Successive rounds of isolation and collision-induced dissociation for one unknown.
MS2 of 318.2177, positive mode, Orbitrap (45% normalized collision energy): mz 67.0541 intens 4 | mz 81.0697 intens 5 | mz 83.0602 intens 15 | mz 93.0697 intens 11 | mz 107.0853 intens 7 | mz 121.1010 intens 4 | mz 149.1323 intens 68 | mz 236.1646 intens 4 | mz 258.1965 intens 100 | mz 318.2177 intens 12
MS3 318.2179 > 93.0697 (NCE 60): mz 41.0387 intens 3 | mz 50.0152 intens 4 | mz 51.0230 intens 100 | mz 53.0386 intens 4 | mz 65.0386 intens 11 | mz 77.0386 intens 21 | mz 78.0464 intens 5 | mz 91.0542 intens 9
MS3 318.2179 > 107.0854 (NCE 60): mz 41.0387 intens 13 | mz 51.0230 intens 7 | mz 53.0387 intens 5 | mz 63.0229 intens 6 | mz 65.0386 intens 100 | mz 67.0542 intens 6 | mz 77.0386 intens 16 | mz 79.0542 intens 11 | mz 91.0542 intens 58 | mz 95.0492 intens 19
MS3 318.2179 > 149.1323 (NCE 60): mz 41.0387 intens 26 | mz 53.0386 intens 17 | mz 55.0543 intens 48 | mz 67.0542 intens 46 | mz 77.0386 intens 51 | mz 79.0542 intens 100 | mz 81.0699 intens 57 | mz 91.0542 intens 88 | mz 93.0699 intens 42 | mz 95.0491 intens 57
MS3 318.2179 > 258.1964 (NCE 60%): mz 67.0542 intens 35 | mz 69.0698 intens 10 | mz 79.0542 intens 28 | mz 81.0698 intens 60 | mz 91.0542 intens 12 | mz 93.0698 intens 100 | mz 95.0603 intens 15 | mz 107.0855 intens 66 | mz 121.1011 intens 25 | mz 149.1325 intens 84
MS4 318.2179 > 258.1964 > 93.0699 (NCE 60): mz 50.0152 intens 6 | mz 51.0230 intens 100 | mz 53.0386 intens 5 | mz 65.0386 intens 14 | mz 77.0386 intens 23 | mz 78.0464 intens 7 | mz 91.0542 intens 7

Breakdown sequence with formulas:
C18H28N3O2+ -(C11H19N3O2)-> C7H9+
C18H28N3O2+ -(C10H17N3O2)-> C8H11+
C18H28N3O2+ -(C7H11N3O2)-> C11H17+
C18H28N3O2+ -(C2H4O2)-> C16H24N3+ -(C9H15N3)-> C7H9+
adduct	[M+H]+
formula	C18H27N3O2
smiles	COC(=O)C(CC1C=NC=N1)NCC12CC3CC(CC(C3)C1)C2
name	M2 ion channel blocker
